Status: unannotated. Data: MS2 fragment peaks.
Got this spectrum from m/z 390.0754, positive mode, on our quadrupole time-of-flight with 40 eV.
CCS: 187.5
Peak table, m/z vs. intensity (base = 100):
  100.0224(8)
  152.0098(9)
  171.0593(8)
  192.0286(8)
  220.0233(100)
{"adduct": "[M+H]+", "formula": "C18H16FN3O2S2", "name": "2-[4-(4-fluorophenyl)-1,3-thiazol-2-yl]-1-[2-(1,3-thiazol-2-yl)morpholin-4-yl]ethan-1-one", "smiles": "O=C(Cc1nc(-c2ccc(F)cc2)cs1)N1CCOC(c2nccs2)C1"}
